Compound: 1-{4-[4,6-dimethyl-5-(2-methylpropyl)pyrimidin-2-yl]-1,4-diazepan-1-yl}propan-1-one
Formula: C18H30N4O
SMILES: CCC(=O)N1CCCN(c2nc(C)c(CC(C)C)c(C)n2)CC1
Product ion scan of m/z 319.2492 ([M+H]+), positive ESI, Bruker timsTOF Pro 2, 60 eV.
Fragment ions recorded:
# mz;Abund
94.0659;0.05
121.0766;0.07
122.0842;0.14
136.0886;0.29
148.0900;0.08
149.0952;0.79
162.1032;0.89
163.1108;1.00
174.1034;0.05
175.1114;0.04
176.1189;0.12
177.1258;0.14
180.1505;0.11
192.1500;0.95
206.1658;0.63
220.1816;0.19
